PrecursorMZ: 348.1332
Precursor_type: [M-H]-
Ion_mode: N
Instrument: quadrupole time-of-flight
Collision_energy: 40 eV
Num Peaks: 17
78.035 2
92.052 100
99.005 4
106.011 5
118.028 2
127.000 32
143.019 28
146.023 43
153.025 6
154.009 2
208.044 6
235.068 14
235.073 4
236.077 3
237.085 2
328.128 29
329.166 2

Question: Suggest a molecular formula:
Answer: C18H18F3N3O
Question: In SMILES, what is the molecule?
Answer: O=C(Nc1cc(F)c(F)cc1F)C1CCCCN1Cc1cccnc1
